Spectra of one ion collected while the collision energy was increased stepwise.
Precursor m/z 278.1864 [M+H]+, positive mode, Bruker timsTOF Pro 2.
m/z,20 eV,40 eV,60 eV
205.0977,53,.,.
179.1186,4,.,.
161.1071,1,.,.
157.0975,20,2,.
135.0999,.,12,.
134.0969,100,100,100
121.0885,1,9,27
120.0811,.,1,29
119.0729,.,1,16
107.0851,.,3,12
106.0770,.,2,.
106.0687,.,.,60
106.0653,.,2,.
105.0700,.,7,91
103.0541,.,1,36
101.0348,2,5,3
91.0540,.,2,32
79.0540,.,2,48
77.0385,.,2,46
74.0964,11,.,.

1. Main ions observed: 205.0977 C11H13N2O2+; 157.0975 C7H13N2O2+; 134.0969 C9H12N+; 121.0885 C8H11N+; 120.0811 C8H10N+; 119.0729 C8H9N+; 107.0851 C8H11+; 105.0700 C8H9+
2. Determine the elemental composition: C15H23N3O2
3. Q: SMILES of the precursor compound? Cc1ccc(NCC(=O)NC(=O)NCC(C)C)c(C)c1
